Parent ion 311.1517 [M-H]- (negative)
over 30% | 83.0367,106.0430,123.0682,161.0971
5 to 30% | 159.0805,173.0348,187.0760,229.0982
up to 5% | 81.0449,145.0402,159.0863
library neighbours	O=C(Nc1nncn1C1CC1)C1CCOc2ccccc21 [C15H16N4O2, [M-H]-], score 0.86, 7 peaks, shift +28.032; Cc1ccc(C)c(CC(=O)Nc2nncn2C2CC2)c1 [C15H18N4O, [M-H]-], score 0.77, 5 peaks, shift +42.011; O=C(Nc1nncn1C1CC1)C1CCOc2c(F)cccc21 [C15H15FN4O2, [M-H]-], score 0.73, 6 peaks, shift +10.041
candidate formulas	C17H20N4O2 (+1.1 ppm), C12H23F3N4S (-1.8 ppm), C13H26ClFN2O3 (-8.4 ppm), C14H24N4O2S (-9.7 ppm); 31 CHNOPSFCl formulas within 10 ppm
formula	C17H20N4O2
smiles	CC1(C)CC(C(=O)Nc2nncn2C2CC2)c2ccccc2O1
instrument	Bruker timsTOF Pro 2
collision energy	40 eV
ccs	178.3
